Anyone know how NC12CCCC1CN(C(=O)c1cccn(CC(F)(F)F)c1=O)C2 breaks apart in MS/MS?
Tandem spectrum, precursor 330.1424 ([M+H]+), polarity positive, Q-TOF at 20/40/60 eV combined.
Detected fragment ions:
Large: 204.0269 [C8H5F3NO2+], 330.1430 [C15H19F3N3O2+]
Medium: 81.0701 [C6H9+], 93.0700 [C7H9+], 96.0246, 110.0967 [C7H12N+], 156.0256 [C7H4F2NO+], 176.0321 [C7H5F3NO+], 256.0696 [C11H9F3N3O+], 312.1314 [C15H17F3N3O+], 313.1217
Small: 221.0536 [C8H8F3N2O2+]
CCS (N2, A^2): 169.3
